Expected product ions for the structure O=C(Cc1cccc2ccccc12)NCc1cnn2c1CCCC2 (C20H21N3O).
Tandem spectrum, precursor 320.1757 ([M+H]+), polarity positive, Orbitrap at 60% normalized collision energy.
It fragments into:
81.0444 0.03
107.0600 0.26
123.0913 0.09
135.0913 1.00
141.0695 0.09
